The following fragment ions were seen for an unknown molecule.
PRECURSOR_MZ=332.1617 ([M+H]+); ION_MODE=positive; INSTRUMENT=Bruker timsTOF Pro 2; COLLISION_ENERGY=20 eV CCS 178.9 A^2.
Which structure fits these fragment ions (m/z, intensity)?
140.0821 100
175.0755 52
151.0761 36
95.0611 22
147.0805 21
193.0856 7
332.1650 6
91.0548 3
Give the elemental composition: C17H21N3O4. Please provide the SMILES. COc1cccc(C(C)(CC(=O)O)NC(=O)C(C)n2cccn2)c1. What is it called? 3-(3-methoxyphenyl)-3-[2-(1H-pyrazol-1-yl)propanamido]butanoic acid.
